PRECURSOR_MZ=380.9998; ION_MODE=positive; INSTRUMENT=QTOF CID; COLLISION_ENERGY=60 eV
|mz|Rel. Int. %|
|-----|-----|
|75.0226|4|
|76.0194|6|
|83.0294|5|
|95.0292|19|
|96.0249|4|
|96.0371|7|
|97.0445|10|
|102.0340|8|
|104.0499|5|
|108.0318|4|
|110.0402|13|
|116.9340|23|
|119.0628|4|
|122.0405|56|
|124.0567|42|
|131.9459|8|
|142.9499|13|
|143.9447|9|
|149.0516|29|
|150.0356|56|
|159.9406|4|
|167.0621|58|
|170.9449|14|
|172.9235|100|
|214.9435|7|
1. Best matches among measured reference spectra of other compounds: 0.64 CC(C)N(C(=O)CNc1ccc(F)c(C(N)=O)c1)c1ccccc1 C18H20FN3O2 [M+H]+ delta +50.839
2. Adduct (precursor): [M+H]+
3. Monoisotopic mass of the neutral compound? 379.9920
4. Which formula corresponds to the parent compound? C14H10BrFN4O3
5. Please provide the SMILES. c1cc(Br)oc1-c1nnc(CNc2ccc(F)c(C(N)=O)c2)o1
